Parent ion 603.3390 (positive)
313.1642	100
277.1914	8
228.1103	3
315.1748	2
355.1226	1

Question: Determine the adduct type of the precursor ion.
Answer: [2M+Na]+
Question: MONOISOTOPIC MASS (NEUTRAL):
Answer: 290.1743
Question: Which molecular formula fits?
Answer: C15H22N4O2
Question: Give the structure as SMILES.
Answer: C=CCNC(=O)C1(NC(=O)c2cc(C)n[nH]2)CCCCC1
Question: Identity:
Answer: 3-methyl-N-{1-[(prop-2-en-1-yl)carbamoyl]cyclohexyl}-1H-pyrazole-5-carboxamide
Question: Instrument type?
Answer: Bruker timsTOF Pro 2
Question: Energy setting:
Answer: 40 eV
Question: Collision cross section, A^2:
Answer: 250.1
